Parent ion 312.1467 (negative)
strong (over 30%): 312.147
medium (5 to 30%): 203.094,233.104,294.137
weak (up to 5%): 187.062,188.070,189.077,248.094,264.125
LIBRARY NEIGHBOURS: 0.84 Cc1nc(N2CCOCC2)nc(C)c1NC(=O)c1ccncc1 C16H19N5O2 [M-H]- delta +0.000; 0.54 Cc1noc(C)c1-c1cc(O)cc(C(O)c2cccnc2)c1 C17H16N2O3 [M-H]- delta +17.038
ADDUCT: [M-H]-
CANDIDATE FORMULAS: C16H19N5O2 (+0.3 ppm), C16H27NOS2 (+1.8 ppm), C11H20ClN9 (+3.1 ppm), C13H20FN5O3 (-3.3 ppm), C11H19F4N5O (+4.5 ppm); 13 CHNOPSFCl formulas within 5 ppm
FORMULA: C16H19N5O2
SMILES: C(Cn1cc(-c2ccoc2)cn1)NC(=O)c1c(C)nn(C)c1C
INSTRUMENT: Orbitrap ID-X
COLLISION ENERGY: NCE 20/45/60 merged
